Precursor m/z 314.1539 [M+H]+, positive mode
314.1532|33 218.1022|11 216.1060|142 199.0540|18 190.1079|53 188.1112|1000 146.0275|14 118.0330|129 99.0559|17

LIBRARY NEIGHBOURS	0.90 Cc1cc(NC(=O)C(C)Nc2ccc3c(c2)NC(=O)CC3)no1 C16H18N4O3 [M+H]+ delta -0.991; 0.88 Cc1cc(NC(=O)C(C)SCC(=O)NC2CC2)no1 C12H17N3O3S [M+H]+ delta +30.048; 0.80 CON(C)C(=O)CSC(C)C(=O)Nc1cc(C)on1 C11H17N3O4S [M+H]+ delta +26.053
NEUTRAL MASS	313.1460
FORMULA	C14H23N3O3S
PRECURSOR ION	C14H24N3O3S+
FRAGMENTS	216.1060 C10H18NO2S+; 188.1112 C9H18NOS+; 118.0330 C4H8NOS+
SMILES	Cc1cc(NC(=O)C(C)SCC(=O)NC(C)C(C)C)no1
INSTRUMENT	Bruker timsTOF Pro 2
COLLISION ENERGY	20 eV
CCS	175.4
